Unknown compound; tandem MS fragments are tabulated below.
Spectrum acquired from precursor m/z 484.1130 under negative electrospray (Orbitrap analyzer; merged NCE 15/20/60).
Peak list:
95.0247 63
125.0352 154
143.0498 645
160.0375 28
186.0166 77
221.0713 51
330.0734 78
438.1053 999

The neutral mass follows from [M+HCOO]- as 484.1130 - 44.9982 = 439.1148 Da.
formula_candidates=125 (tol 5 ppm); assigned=C23H16F3N3O3; error=+1.0 ppm; rdbe=16
Fragment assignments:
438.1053 C23H15F3N3O3-, loss of formic acid from the adduct (CH2O2)
221.0713 C14H9N2O-, loss of C10H8F3NO4
143.0498 C10H7O-, loss of C14H10F3N3O4
125.0352 C5H5N2O2-, loss of C19H12F3NO3
95.0247 C4H3N2O-, loss of C20H14F3NO4
Substructures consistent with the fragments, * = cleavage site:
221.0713 *c1cc(Oc2ccc3c(*)cccc3c2)ncn1
143.0498 *Oc1ccc2c(*)cccc2c1
125.0352 *Oc1cc(CO)ncn1
95.0247 *Oc1cc(*)ncn1
Our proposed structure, O=C(Nc1cccc(C(F)(F)F)c1)c1cccc2cc(Oc3cc(CO)ncn3)ccc12, matches the formula C23H16F3N3O3.
